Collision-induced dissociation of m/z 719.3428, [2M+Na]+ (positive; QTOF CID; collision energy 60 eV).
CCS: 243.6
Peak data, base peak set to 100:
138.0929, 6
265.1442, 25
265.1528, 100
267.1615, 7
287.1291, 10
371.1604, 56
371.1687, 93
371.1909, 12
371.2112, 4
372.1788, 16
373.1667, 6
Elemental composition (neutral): C15H23F3N4O2. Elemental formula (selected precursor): C30H46F6N8NaO4+. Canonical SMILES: N(CC)(CC(F)(F)F)C(=O)C1CCCN(C(C)c2nnc(C)o2)C1. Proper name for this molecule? N-ethyl-1-[1-(5-methyl-1,3,4-oxadiazol-2-yl)ethyl]-N-(2,2,2-trifluoroethyl)piperidine-3-carboxamide.
